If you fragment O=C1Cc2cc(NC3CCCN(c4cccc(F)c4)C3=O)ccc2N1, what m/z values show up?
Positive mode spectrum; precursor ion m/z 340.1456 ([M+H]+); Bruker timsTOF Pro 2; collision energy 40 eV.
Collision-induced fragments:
- 148.0635 : 100%
- 201.1025 : 61%
- 164.0873 : 56%
- 120.0687 : 33%
- 173.1079 : 15%
- 119.0609 : 8%
- 185.0716 : 8%
- 159.0558 : 6%
- 186.0792 : 5%
- 122.0406 : 5%
- 187.0506 : 5%
- 322.1352 : 4%
- 172.0636 : 4%
- 199.0873 : 3%
- 173.0712 : 3%
- 147.0566 : 2%
- 156.0811 : 2%
Collision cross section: 187.8
